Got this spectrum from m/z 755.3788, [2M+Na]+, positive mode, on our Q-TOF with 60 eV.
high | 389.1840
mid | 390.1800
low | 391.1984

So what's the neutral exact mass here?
366.1943
Neutral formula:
C22H26N2O3
Peak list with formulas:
389.1840 C22H26N2NaO3+
